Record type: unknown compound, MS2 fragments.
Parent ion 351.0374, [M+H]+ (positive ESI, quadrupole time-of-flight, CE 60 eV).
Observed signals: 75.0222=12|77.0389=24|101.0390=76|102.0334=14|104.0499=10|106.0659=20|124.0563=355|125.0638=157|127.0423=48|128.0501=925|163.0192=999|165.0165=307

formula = C16H12ClFN2O2S
smiles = Cc1ccc(NS(=O)(=O)c2ccc(Cl)c3ncccc23)c(F)c1
